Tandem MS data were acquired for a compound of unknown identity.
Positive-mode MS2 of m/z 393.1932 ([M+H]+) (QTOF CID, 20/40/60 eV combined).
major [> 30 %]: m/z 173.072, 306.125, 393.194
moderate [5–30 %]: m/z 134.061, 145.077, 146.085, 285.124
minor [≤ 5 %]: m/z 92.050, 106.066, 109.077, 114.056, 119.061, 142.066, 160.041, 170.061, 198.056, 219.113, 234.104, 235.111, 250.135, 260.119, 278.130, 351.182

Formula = C22H24N4O3
Smiles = Cc1cc(C(=O)N2CCOCC2)ccc1NCc1cc(=O)n2cccc(C)c2n1
Name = 9-methyl-2-({[2-methyl-4-(morpholine-4-carbonyl)phenyl]amino}methyl)-4H-pyrido[1,2-a]pyrimidin-4-one
